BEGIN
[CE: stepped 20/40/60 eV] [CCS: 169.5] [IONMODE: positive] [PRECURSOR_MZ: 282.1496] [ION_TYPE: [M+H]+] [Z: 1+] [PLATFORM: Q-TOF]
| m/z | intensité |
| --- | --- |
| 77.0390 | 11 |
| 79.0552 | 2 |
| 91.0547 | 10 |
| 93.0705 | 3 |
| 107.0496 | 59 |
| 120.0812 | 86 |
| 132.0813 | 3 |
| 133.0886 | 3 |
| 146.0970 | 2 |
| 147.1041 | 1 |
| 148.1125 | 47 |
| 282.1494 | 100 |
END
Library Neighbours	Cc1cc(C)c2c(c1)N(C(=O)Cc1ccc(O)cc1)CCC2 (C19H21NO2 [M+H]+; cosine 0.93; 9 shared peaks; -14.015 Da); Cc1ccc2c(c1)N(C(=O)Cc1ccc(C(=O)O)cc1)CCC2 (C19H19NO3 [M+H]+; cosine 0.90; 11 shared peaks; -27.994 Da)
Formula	C18H19NO2
Fragments	148.1125 C10H14N+; 120.0812 C8H10N+; 107.0496 C7H7O+; 91.0547 C7H7+; 77.0390 C6H5+
Diagnostic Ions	107.0496 = hydroxybenzyl; 91.0547 = benzyl/tropylium; 77.0390 = phenyl
Name	2-(4-hydroxyphenyl)-1-(7-methyl-1,2,3,4-tetrahydroquinolin-1-yl)ethan-1-one
Smiles	Cc1ccc2c(c1)N(C(=O)Cc1ccc(O)cc1)CCC2
